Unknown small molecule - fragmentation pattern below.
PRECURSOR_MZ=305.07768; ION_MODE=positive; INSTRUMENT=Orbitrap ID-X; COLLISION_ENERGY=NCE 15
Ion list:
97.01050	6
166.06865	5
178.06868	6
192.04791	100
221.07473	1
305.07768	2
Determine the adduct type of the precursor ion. [M+H]+. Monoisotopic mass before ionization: 304.0704. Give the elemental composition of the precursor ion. C15H17N2OS2+. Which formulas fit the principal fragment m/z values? 192.04791 C10H10NOS+, 166.06865 C9H12NS+, 97.01050 C5H5S+. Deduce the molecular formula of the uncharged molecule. C15H16N2OS2. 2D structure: CCc1cc2c(cc(C(=O)NCc3cccs3)n2C)s1. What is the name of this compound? 2-ETHYL-4-METHYL-N-[(THIOPHEN-2-YL)METHYL]-4H-THIENO[3,2-B]PYRROLE-5-CARBOXAMIDE.
